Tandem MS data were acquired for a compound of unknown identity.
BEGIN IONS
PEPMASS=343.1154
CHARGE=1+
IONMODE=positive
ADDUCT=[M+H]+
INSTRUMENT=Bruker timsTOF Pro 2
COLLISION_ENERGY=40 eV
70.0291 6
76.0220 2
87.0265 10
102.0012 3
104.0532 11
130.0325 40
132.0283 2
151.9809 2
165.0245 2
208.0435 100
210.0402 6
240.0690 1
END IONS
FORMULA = C15H22N2O3S2
SMILES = COC(=O)c1cc(C(C)(C)C)sc1NC(=O)N1CCSCC1
